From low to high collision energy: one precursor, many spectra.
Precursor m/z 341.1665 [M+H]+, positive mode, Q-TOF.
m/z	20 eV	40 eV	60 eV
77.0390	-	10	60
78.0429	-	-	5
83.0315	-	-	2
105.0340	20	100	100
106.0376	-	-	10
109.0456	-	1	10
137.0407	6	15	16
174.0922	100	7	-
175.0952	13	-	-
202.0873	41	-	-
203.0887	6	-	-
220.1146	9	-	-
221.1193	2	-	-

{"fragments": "202.0873 C12H12NO2+; 109.0456 C7H6F+; 105.0340 C7H5O+; 77.0390 C6H5+", "formula": "C20H21FN2O2", "smiles": "c1ccc(CCNC(=O)C2CCCN2C(=O)c2ccccc2)cc1F"}
